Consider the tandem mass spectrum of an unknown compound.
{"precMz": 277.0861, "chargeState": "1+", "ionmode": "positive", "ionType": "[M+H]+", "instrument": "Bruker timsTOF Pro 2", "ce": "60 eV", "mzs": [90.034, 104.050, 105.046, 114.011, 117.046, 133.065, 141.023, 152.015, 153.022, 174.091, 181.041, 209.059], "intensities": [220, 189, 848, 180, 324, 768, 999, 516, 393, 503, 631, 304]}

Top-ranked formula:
C13H13ClN4O
Structure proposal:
Cc1nc(-c2ccc(NC(=O)C3CC3)cc2Cl)n[nH]1
